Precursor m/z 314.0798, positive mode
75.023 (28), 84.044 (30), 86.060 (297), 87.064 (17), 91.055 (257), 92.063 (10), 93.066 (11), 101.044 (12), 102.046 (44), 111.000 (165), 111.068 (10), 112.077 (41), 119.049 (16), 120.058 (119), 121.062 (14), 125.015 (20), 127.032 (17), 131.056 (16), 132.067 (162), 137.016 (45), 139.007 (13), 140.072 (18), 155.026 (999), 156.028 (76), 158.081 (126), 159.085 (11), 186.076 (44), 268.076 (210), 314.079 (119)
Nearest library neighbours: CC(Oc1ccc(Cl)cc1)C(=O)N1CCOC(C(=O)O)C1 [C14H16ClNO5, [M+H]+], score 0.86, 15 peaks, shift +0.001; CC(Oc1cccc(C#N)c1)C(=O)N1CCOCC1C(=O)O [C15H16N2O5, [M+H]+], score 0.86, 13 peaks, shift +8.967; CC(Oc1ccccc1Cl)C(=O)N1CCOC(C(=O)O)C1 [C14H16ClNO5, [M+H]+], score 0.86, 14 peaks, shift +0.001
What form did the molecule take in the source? [M+H]+
So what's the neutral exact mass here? 313.0717
Which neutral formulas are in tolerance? C15H20ClNS2 (-0.1 ppm), C14H16ClNO5 (+2.6 ppm), C10H14F3N3O3S (+5.5 ppm); 58 CHNOPSFCl formulas within 10 ppm
Proposed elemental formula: C14H16ClNO5
Sum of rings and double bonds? 7
Compound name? 4-[2-(2-chlorophenoxy)propanoyl]morpholine-3-carboxylic acid
Annotated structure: CC(Oc1ccccc1Cl)C(=O)N1CCOCC1C(=O)O
Instrument: Bruker timsTOF Pro 2
Collision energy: stepped 20/40/60 eV
CCS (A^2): 164.2
